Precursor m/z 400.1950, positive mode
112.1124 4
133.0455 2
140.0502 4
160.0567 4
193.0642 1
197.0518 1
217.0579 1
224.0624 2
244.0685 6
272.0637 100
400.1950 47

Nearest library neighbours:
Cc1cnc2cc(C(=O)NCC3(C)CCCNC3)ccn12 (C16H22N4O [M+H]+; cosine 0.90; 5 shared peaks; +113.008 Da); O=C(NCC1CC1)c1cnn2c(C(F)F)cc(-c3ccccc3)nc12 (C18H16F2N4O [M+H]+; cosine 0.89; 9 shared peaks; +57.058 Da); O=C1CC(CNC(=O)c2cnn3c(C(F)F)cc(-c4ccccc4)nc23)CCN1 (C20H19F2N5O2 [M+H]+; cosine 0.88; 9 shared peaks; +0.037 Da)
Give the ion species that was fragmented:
[M+H]+
Give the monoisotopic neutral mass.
399.1871
Formulas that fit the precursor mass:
C9H26F4N9O2P (-1.5 ppm), C21H23F2N5O (+1.6 ppm), C15H34ClN5OS2 (-4.0 ppm), C20H31ClFN3S (-8.5 ppm); 78 CHNOPSFCl formulas within 10 ppm
Determine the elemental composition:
C21H23F2N5O
Major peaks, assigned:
272.0637 C14H8F2N3O+, 244.0685 C13H8F2N3+, 112.1124 C7H14N+
Functional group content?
amide; secondary amine; benzene ring; piperidine; pyrazole; pyrimidine
Tentative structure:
O=C(NCCC1CCNCC1)c1cnn2c(C(F)F)cc(-c3ccccc3)nc12
Compound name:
7-(difluoromethyl)-5-phenyl-N-[2-(piperidin-4-yl)ethyl]pyrazolo[1,5-a]pyrimidine-3-carboxamide
Instrument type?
Bruker timsTOF Pro 2
CE:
stepped 20/40/60 eV
CCS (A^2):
200.0
